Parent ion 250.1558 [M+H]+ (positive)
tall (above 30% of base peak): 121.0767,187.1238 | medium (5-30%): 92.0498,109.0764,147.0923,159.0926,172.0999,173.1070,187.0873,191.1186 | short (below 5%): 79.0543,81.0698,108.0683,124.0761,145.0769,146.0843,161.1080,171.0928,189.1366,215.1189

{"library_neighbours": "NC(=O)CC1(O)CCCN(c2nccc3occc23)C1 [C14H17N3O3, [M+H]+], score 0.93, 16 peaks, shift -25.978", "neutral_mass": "249.1477", "formula": "C13H19N3O2", "smiles": "NC(=O)CC1(O)CCCN(c2cc(C)ccn2)C1", "instrument": "Bruker timsTOF Pro 2", "collision_energy": "40 eV", "ccs": "151.4"}
